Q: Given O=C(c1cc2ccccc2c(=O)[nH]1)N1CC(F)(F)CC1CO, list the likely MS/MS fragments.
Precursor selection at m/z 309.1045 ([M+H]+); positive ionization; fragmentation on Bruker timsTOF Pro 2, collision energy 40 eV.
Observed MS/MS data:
mz,intensity,formula
144.0447,100,C9H6NO+
172.0396,11,C10H6NO2+
120.0621,11,C5H8F2N+
89.0385,10,
117.0339,4,
100.0559,3,C5H7FN+
80.0493,2,
